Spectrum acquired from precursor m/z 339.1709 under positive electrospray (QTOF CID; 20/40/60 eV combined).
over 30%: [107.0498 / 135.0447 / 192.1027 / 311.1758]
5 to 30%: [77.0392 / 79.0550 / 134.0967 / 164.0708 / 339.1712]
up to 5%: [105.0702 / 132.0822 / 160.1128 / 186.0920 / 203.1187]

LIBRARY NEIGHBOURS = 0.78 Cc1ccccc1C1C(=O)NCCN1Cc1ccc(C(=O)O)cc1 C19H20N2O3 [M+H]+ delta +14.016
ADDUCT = [M+H]+
FORMULA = C20H22N2O3
PRECURSOR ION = C20H23N2O3+
FRAGMENTS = 311.1758 C19H23N2O2+; 192.1027 C11H14NO2+; 135.0447 C8H7O2+
DIAGNOSTIC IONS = 77.0392 = phenyl
SMILES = O=C1NCCCN(C(=O)c2ccoc2C2CC2)C1Cc1ccccc1
